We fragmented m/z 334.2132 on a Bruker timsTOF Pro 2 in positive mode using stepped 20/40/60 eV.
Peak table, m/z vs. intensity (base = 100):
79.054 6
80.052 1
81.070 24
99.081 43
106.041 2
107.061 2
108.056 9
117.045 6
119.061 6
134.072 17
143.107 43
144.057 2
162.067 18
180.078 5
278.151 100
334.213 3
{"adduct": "[M+H]+", "neutral_mass": "333.2052", "precursor_ion": "C18H28N3O3+", "fragments": "278.151 C14H20N3O3+; 162.067 C8H8N3O+; 143.107 C8H15O2+; 99.081 C6H11O+; 81.070 C6H9+", "neutral_losses": "C4H8 (butene) to 278.151", "formula": "C18H27N3O3", "rdbe": "7", "groups": "amide; nitrile", "smiles": "CC(OCC1CCCCO1)C(=O)Nc1cc(C#N)cn1C(C)(C)C"}
